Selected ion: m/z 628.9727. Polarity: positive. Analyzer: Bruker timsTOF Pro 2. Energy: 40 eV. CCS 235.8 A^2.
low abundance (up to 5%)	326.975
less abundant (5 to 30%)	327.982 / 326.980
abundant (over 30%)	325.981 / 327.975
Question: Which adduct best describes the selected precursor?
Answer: [2M+Na]+
Question: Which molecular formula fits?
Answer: C10H10ClN3O2S2
Question: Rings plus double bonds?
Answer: 7
Question: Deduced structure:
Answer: Cc1ccc(S(=O)(=O)Nc2nnc(C)s2)c(Cl)c1
